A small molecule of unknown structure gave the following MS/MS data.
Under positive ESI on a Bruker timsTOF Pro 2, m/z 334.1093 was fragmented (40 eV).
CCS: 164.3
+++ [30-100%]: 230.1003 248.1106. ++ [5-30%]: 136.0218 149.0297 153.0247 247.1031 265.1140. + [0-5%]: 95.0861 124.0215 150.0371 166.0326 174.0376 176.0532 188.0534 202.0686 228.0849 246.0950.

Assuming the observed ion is [M+H]+, M is 334.1093 - 1.0073 = 333.1020 Da.
Formula: C15H18F3NO2S, +3.0 ppm, RDBE 6 (one of 68 candidates at 10 ppm).
Working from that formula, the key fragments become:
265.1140 C14H19NO2S+, loss of CF3
248.1106 C14H18NOS+, loss of CHF3O
230.1003 C14H16NS+, loss of CH3F3O2
153.0247 C7H7NOS+, loss of C8H12F3O
136.0218 C7H6NS+, loss of C8H13F3O2
Fragment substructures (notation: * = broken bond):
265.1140 *S(=O)c1ccccc1N1CC2CCC(O)CC2C1
248.1106 *C1CCC2CN(c3ccccc3S(*)=O)CC2C1
It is rac-(3aR,5R,7aS)-2-(2-trifluoromethanesulfinylphenyl)-octahydro-1H-isoindol-5-ol, C15H18F3NO2S; SMILES string O=S(c1ccccc1N1CC2CCC(O)CC2C1)C(F)(F)F.
